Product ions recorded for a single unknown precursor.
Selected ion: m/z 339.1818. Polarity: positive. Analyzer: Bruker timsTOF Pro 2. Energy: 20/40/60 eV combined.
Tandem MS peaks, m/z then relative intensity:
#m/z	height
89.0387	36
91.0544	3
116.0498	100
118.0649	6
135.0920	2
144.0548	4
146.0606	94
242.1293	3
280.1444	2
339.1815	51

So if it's [M+H]+, the molecule itself is 339.1818 - 1.0073 = 338.1745 Da.
Elemental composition C19H22N4O2 (+0.7 ppm, RDBE 11), picked from 38 formulas within 10 ppm.
Sub-formulas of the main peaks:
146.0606 C9H8NO+, loss of C10H15N3O
144.0548 C8H6N3+, loss of C11H17NO2
118.0649 C8H8N+, loss of C11H15N3O2
116.0498 C8H6N+, loss of C11H17N3O2
91.0544 C7H7+, loss of C12H16N4O2; benzyl/tropylium
89.0387 C7H5+, loss of C12H18N4O2
All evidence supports C19H22N4O2 with the connectivity COc1cc(C#N)ccc1Cn1nc(C)c(C2CCCC(=O)N2)c1C.
